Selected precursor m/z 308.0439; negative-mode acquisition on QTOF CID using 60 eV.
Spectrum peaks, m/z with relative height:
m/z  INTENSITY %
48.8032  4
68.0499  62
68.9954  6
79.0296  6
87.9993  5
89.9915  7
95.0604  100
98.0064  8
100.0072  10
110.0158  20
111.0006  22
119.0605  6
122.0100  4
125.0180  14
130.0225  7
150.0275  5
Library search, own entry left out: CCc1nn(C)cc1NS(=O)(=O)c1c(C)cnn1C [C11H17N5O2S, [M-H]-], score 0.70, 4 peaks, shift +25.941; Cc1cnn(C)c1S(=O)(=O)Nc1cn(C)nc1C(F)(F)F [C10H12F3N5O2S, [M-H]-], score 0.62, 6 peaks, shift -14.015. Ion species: [M-H]-. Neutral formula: C9H10F3N5O2S. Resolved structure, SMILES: Cc1cnn(C)c1S(=O)(=O)Nc1c[nH]nc1C(F)(F)F. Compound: 1,4-dimethyl-N-[3-(trifluoromethyl)-1H-pyrazol-4-yl]-1H-pyrazole-5-sulfonamide.
